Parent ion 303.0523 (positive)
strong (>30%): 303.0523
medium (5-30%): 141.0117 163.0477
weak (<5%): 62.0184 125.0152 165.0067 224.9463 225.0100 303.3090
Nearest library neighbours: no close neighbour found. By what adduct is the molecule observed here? [M+H]+. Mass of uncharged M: 302.0449. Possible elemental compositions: C11H9F3N4OS (+0.4 ppm), C9H12ClN6O2P (+0.8 ppm), C13H13ClF2N2S (-1.9 ppm), C10H16F2O4S2 (-2.6 ppm); 33 CHNOPSFCl formulas within 5 ppm. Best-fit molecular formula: C11H9F3N4OS. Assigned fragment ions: 163.0477 C6H6F3N2+, 141.0117 C5H5N2OS+. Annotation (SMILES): Cc1nc(C(=O)Nc2ncc(C)s2)cc(C(F)(F)F)n1. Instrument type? Orbitrap ID-X. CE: NCE 20.
